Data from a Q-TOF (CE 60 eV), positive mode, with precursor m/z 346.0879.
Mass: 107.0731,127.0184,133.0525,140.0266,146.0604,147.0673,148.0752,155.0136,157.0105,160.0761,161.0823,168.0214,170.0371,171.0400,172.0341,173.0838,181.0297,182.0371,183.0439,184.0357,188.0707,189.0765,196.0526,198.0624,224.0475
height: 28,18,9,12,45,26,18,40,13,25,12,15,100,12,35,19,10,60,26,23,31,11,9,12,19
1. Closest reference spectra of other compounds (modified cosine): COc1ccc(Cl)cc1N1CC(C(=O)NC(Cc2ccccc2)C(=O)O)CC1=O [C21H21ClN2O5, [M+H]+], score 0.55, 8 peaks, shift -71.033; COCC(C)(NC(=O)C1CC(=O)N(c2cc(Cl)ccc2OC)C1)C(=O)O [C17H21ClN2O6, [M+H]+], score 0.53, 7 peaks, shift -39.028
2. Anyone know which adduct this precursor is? [M+H]+
3. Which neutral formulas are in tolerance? C8H11F4N7O4 (-0.7 ppm), C15H20ClNO4S (+1.4 ppm), C12H17FN5O2PS (-5.3 ppm), C13H23Cl2FNO2P (-6.2 ppm), C12H15F4NO6 (-8.5 ppm); 91 CHNOPSFCl formulas within 10 ppm
4. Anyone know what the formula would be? C15H20ClNO4S
5. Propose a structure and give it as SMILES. COc1ccc(Cl)c2c1N(C(=O)CS(=O)(=O)C(C)C)CCC2
6. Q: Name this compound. 1-(5-chloro-8-methoxy-1,2,3,4-tetrahydroquinolin-1-yl)-2-(propane-2-sulfonyl)ethan-1-one
